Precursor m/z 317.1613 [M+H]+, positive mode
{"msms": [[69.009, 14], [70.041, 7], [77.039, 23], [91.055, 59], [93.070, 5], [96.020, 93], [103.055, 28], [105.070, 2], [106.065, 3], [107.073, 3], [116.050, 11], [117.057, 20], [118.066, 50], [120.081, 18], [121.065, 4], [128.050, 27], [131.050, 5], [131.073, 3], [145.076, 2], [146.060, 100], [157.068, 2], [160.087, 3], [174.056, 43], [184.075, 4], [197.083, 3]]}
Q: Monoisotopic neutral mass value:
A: 316.1535
Q: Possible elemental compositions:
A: C16H20N4O3 (+1.5 ppm), C15H24O7 (+5.8 ppm), C16H20F4N2 (-7.1 ppm), C9H25N4O6P (+9.0 ppm), C11H18F2N8O (-9.9 ppm); 36 CHNOPSFCl formulas within 10 ppm
Q: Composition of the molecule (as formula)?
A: C16H20N4O3
Q: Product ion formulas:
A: 146.060 C9H8NO+, 96.020 C3H2N3O+, 91.055 C7H7+
Q: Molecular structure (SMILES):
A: Cc1cc(C)c(C(=O)O)cc1NC(=O)c1ncn(C(C)(C)C)n1
Q: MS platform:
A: Bruker timsTOF Pro 2
Q: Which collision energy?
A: 60 eV
Q: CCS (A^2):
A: 184.9
